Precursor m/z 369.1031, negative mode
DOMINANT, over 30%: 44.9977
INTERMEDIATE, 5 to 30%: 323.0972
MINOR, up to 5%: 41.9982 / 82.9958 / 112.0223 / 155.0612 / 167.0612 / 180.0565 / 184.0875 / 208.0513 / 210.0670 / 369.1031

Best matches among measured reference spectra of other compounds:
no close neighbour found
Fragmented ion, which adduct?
[M+HCOO]-
Exact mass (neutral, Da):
324.1045
Top-ranked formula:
C17H16N4OS
Composition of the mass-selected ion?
C18H17N4O3S-
Tentative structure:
O=C(NCc1cccs1)NCc1cccnc1-c1cccnc1
MS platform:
Orbitrap ID-X
Energy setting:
merged NCE 15/20/60
